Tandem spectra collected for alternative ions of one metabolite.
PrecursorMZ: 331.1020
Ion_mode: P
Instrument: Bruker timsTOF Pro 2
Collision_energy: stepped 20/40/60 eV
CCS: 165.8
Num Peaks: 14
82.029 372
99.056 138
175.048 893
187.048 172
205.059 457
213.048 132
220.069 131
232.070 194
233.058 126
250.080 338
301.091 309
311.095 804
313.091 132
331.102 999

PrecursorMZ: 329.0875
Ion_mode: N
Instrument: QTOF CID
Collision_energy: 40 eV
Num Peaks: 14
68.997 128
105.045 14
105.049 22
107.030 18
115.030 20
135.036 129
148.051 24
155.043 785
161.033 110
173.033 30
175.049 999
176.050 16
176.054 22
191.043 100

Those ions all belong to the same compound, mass 330.0947 from 331.1020 as [M+H]+, 330.0948 from 329.0875 as [M-H]-.
{"formula": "C13H13F3N4O3", "fragments": "from the [M-H]- precursor, 191.043 C7H6F3N2O-, 175.049 C7H6F3N2-, 161.033 C6H4F3N2-, 155.043 C7H5F2N2-, 68.997 CF3-", "smiles": "O=C(Cn1nc(C(F)(F)F)c2c1CCOC2)NCc1cocn1"}
